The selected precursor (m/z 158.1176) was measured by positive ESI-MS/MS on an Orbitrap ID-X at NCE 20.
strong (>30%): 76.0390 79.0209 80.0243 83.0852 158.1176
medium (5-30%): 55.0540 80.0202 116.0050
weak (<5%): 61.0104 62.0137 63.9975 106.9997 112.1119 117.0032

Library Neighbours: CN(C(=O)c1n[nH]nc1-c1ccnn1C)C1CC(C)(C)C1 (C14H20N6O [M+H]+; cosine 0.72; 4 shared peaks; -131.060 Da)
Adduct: [M+H]+
Candidate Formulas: C8H15NO2 (+0.3 ppm)
Formula: C8H15NO2
Fragments: 83.0852 C6H11+; 76.0390 C2H6NO2+; 55.0540 C4H7+
Groups: carboxylic acid; secondary amine
Name: N-cyclohexylglycine
Smiles: O=C(O)CNC1CCCCC1
